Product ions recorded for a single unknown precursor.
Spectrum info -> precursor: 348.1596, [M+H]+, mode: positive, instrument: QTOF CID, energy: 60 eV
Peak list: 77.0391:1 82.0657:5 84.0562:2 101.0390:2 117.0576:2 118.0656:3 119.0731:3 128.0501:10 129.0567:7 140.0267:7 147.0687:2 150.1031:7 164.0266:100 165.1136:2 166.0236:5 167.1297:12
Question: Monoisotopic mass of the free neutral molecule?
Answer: 347.1513
Question: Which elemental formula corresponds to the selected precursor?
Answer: C17H23ClN5O+
Question: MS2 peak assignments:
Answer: 167.1297 C8H15N4+, 164.0266 C9H7ClN+, 150.1031 C8H12N3+, 140.0267 C7H7ClN+, 129.0567 C9H7N+, 128.0501 C9H6N+, 119.0731 C8H9N+, 82.0657 C5H8N+
Question: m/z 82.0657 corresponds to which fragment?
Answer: C5H8N+
Question: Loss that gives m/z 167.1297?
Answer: C9H8ClNO
Question: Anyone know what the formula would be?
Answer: C17H22ClN5O
Question: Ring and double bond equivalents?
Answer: 9
Question: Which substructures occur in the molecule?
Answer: amide; aniline nitrogen; benzene ring; piperidine; aryl chloride
Question: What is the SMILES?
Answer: CCNc1ccc(Cl)cc1C(=O)N1CCC(c2nncn2C)CC1
Question: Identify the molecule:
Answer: 4-chloro-N-ethyl-2-[4-(4-methyl-4H-1,2,4-triazol-3-yl)piperidine-1-carbonyl]aniline
